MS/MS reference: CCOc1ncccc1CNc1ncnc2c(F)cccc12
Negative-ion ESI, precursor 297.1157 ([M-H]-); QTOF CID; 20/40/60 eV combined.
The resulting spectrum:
94.0303 108
103.0307 78
120.0256 35
142.0417 286
160.0324 92
162.0478 442
251.0747 999
297.1166 398
Ion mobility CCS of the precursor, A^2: 173.4
